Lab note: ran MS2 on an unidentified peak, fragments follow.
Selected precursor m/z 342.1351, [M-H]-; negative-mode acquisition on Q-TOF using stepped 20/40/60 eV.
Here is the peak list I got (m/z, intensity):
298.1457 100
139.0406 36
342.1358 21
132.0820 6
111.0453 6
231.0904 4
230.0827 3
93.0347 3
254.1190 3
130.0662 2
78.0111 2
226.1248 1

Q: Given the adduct [M-H]-, what is the neutral mass? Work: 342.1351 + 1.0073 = 343.1424 Da.
A 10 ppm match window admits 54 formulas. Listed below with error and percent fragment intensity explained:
C10H23FN5O5P +0.9 ppm, 95%
C19H21NO5 +1.2 ppm, 99%
C9H19F2N7O5 +2.3 ppm, 95%
Taking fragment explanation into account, C19H21NO5 ranks highest (+1.2 ppm; RDBE 10).
Fragment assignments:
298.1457 C18H20NO3-, loss of carbon dioxide (CO2)
231.0904 C13H13NO3-, loss of C6H7O2
139.0406 C7H7O3-, loss of C12H13NO2
132.0820 C9H10N-, loss of C10H10O5
111.0453 C6H7O2-, loss of C13H13NO3
These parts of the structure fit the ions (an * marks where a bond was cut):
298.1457 *c1cc(C(=O)N2CC(C)OCC2c2ccccc2)oc1CC
139.0406 *c1cc(C(=O)O)c(CC)o1
The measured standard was 2-ethyl-5-(2-methyl-5-phenylmorpholine-4-carbonyl)furan-3-carboxylic acid (C19H21NO5), SMILES CCc1oc(C(=O)N2CC(C)OCC2c2ccccc2)cc1C(=O)O.
